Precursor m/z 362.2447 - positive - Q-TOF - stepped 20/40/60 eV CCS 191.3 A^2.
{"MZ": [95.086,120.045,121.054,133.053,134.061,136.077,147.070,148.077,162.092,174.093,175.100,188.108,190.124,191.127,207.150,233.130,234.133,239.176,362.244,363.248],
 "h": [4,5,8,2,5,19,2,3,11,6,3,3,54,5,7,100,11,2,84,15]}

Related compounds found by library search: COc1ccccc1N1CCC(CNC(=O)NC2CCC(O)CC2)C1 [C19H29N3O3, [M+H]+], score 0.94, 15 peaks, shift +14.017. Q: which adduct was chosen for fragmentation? [M+H]+. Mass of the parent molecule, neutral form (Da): 361.2365. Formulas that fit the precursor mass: C20H31N3O3 (+2.4 ppm), C15H32ClN7O (+4.8 ppm), C20H31F4N (-5.1 ppm), C17H32F5NO (-8.3 ppm), C16H27N9O (+9.9 ppm); 21 CHNOPSFCl formulas within 10 ppm. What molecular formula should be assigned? C20H31N3O3. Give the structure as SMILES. COc1ccccc1N1CCC(NC(=O)NCC2CCCC(O)C2)CC1.
